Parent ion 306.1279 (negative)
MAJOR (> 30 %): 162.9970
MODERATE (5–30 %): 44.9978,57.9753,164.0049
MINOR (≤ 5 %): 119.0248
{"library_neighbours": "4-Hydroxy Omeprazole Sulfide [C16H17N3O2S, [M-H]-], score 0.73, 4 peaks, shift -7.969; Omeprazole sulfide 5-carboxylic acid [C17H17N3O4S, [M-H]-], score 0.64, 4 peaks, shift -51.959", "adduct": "[M-H]-", "candidate_formulas": "C15H21N3O2S (-0.9 ppm), C13H15F2N7 (-1.7 ppm), C10H22ClN7S (+1.9 ppm), C23H17N (-3.0 ppm), C10H21F4N3OS (+3.4 ppm); 15 CHNOPSFCl formulas within 5 ppm", "formula": "C15H21N3O2S", "fragments": "164.0049 C7H4N2OS-; 162.9970 C7H3N2OS-", "smiles": "CCOc1ccc2nc(SCCN3CCOCC3)[nH]c2c1", "name": "Fabomotizole", "instrument": "Orbitrap ID-X", "collision_energy": "NCE 60%"}
